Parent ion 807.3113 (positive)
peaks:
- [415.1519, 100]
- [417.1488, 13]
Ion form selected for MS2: [2M+Na]+
What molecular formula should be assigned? C19H25ClN4O3
Which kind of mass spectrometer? Bruker timsTOF Pro 2
Energy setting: 60 eV
CCS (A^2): 261.8
